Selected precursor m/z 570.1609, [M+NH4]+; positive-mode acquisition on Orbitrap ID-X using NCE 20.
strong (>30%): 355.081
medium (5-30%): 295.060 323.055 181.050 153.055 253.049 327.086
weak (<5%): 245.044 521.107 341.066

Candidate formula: C28H24O12
Classify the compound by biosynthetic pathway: Shikimates and Phenylpropanoids > Lignans > Neolignans
Substructure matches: carboxylic acid, ester, phenol, methoxy, benzene ring
Canonical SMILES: COC(=O)C1c2c(C=CC(=O)OC(Cc3ccc(O)c(O)c3)C(=O)O)ccc(O)c2OC1c1ccc(O)c(O)c1
What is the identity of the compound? Monomethyl lithospermate
Natural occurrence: Salvia miltiorrhiza, Lithospermum erythrorhizon
